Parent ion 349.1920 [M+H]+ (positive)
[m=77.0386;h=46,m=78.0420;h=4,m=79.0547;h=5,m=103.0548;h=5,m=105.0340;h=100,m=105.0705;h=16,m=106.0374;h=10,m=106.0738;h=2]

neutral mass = 348.1838
formula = C22H24N2O2
fragments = 105.0705 C8H9+; 105.0340 C7H5O+; 77.0386 C6H5+
smiles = CC(NC(=O)C1C2CCC(C2)N1C(=O)c1ccccc1)c1ccccc1
instrument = Bruker timsTOF Pro 2
collision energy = 60 eV
ccs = 187.0
